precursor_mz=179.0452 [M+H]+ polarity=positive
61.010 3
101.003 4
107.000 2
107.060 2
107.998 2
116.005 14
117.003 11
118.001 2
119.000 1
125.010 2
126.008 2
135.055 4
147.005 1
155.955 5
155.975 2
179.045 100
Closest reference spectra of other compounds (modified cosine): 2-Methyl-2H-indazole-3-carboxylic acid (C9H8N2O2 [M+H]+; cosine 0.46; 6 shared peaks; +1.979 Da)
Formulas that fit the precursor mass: C8H6N2O3 (+0.5 ppm), C6H8F2N2S (+1.7 ppm)
So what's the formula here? C8H6N2O3
Precursor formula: C8H7N2O3+
Best-matching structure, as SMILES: O=C(O)c1ccc2[nH]c(=O)[nH]c2c1
Which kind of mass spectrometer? Orbitrap ID-X
Which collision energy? NCE 20%
